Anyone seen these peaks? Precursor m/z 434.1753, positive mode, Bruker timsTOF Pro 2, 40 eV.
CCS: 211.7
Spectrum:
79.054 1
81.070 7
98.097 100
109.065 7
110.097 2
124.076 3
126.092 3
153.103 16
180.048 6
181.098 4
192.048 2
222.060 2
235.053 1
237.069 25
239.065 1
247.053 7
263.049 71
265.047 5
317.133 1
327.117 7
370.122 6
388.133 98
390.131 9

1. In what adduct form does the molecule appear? [M+H]+
2. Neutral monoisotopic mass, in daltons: 433.1671
3. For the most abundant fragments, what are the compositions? 388.133 C19H22N3O4S+; 237.069 C11H13N2O2S+; 98.097 C6H12N+
4. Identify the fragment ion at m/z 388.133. C19H22N3O4S+
5. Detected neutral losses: C2H6O (ethanol) to 388.133
6. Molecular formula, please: C21H27N3O5S
7. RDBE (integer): 10
8. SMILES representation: CCOC(=O)c1c(NC(=O)CN2C(=O)NC3(CCCCC3)C2=O)sc2c1CCCC2
